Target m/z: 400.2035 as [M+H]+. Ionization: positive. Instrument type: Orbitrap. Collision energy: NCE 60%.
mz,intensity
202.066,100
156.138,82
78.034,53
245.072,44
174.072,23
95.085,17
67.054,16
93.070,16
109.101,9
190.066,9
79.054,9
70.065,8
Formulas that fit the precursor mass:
C22H26FN3O3 (+1.0 ppm), C20H31FNO4P (-3.1 ppm), C17H35ClFN3S2 (+4.3 ppm), C15H23F2N9O2 (+4.9 ppm); 39 CHNOPSFCl formulas within 5 ppm
Suggest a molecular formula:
C22H26FN3O3
Peak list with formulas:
202.066 C12H9FNO+; 156.138 C9H18NO+; 78.034 C5H4N+
Are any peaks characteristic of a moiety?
70.065 = pyrrolinium (proline/pyrrolidine immonium)
Structure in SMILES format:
O=C(NCc1ccc(Oc2cccnc2)c(F)c1)N1CCC(C2CCOCC2)C1
